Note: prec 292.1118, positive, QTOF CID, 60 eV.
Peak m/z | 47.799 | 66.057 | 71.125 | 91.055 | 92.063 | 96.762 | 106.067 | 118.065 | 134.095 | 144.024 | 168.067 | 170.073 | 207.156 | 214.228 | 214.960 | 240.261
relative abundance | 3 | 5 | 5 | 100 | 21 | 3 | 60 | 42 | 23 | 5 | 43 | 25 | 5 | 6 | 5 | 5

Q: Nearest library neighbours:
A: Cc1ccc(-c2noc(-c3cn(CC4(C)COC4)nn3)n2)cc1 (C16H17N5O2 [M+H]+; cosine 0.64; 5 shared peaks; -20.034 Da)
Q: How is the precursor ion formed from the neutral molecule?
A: [M+H-H2O]+
Q: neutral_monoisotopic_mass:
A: 309.1147
Q: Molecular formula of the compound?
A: C14H19N3O3S
Q: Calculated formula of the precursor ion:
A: C14H18N3O2S+
Q: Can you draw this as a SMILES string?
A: n1(C(C)C)cc(S(=O)(=O)Nc2cc(CO)ccc2C)cn1
